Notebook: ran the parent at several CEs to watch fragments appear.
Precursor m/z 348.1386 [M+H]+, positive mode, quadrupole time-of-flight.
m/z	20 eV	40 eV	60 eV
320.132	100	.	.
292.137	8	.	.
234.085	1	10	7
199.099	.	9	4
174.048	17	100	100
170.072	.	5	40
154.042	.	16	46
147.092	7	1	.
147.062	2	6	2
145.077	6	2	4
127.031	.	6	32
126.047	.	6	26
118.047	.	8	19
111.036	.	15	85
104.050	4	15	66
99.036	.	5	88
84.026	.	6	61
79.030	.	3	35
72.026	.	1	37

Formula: C15H15F2N7O
Smiles: CC(C(=O)Nc1cnn(CC(F)F)c1)n1nnc(-c2ccccc2)n1
